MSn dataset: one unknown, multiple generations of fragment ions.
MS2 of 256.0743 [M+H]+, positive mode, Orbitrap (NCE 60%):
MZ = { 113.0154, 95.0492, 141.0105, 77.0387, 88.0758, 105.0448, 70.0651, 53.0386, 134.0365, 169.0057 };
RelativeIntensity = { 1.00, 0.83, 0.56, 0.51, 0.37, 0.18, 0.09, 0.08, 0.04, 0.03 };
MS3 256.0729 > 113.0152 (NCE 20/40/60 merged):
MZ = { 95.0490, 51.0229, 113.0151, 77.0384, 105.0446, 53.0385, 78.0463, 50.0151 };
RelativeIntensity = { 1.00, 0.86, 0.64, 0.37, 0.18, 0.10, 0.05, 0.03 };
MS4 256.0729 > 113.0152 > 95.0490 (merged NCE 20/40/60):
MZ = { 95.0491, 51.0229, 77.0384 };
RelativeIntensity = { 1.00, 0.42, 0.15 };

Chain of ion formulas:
C12H15ClNO3+ -(C6H9NO3)-> C6H6Cl+
Top-ranked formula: C12H14ClNO3. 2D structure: O=C(O)C(c1ccc(Cl)cc1)N1CCOCC1.
